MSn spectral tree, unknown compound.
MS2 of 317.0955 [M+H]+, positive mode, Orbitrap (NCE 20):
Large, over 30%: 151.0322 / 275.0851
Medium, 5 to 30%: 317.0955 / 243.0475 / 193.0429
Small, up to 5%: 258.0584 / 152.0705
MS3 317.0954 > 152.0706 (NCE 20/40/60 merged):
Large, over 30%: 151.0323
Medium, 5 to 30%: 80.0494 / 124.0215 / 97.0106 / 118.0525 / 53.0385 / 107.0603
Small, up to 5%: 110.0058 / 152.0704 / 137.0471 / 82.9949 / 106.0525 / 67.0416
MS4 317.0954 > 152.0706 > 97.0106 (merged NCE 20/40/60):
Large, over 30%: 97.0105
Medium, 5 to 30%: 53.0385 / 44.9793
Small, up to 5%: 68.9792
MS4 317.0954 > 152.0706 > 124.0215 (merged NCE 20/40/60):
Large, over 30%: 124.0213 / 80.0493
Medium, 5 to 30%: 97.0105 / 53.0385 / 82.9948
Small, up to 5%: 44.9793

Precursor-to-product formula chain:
C16H17N2O3S+ -(C8H7NOS)-> C8H10NO2+
1. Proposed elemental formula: C16H16N2O3S
2. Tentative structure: COc1ccc(C2CC(c3ccsc3)=NN2C(C)=O)cc1O
